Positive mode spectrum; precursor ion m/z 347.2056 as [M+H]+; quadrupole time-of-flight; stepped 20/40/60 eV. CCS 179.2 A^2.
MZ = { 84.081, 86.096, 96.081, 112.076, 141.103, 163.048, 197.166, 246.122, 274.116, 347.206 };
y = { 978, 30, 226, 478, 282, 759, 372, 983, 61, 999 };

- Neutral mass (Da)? 346.1980
- Molecular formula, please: C16H25F3N4O
- What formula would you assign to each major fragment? 246.122 C11H15F3N3+; 197.166 C11H21N2O+; 163.048 C6H6F3N2+; 112.076 C6H10NO+; 84.081 C5H10N+
- How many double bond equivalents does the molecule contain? 5
- Contained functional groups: amide; tertiary amine; piperidine; imidazole; trifluoromethyl
- Suggested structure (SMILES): c1cnc(CN2CCCCC2C(=O)NC(C)(C)C)n1CC(F)(F)F
- Exam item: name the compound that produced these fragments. N-tert-butyl-1-{[1-(2,2,2-trifluoroethyl)-1H-imidazol-2-yl]methyl}piperidine-2-carboxamide
